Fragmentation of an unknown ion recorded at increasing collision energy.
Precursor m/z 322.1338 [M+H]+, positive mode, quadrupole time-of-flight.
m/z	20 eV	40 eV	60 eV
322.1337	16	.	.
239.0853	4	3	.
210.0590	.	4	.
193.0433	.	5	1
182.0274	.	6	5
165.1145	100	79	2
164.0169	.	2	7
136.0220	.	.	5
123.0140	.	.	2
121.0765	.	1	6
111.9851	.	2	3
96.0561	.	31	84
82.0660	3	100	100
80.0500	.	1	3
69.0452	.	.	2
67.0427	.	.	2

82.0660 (C5H8N+) becomes the base peak at high energy, while 165.1145 (C8H13N4+) holds that role at low energy.
FRAGMENTS: 165.1145 C8H13N4+, 96.0561 C4H6N3+, 82.0660 C5H8N+
FORMULA: C14H19N5O2S
SMILES: CCOC(=O)c1csc(C2CCCN2Cc2ncnn2C)n1
